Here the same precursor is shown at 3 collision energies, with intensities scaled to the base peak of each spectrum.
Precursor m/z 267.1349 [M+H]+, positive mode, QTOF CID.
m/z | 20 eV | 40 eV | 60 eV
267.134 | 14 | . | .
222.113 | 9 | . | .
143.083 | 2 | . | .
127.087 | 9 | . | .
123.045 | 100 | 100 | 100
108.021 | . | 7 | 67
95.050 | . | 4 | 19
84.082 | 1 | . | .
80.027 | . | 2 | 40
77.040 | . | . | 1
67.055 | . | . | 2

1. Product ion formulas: 123.045 C7H7O2+, 108.021 C6H4O2+, 95.050 C6H7O+, 80.027 C5H4O+
2. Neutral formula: C13H18N2O4
3. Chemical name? 1-(2-ethylfuran-3-carbonyl)-3-hydroxypiperidine-3-carboxamide
4. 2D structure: CCc1occc1C(=O)N1CCCC(O)(C(N)=O)C1
